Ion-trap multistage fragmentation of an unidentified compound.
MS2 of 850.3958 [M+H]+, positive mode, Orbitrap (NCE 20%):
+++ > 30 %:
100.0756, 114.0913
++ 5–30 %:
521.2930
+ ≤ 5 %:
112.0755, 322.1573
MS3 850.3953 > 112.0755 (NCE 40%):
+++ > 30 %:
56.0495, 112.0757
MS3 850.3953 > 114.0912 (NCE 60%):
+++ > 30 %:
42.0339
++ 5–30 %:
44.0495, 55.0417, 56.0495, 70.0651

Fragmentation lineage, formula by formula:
C46H56N7O7S+ -(C40H46N6O6S)-> C6H10NO+
C46H56N7O7S+ -(C40H44N6O6S)-> C6H12NO+
formula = C46H55N7O7S
smiles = N1(S(=O)(=O)N(C)C)CCN(c2ccc(OCc3c(-c4cccc5c(CCCOc6cccc7ccccc67)c(C(=O)O)n(CCN6CCOCC6)c45)c(C)nn3C)cc2)CC1
